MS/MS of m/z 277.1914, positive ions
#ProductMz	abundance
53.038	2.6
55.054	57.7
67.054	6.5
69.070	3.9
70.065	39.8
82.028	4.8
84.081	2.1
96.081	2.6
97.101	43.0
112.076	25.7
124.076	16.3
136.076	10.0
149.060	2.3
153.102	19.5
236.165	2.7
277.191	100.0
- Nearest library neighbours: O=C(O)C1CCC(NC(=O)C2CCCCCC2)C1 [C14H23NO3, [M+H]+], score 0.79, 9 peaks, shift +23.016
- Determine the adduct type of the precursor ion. [M+H]+
- Monoisotopic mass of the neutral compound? 276.1838
- Formula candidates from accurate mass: C9H24N8S (-1.2 ppm), C16H24N2O2 (+1.3 ppm), C14H29O3P (-4.7 ppm); 5 CHNOPSFCl formulas within 5 ppm
- Write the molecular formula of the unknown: C16H24N2O2
- Which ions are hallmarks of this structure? 70.065 = pyrrolinium (proline/pyrrolidine immonium)
- Suggested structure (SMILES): Cc1cc(C2CCCN2C(=O)C2CCCCCC2)on1
- MS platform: Orbitrap ID-X
- Which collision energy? merged NCE 20/30/60
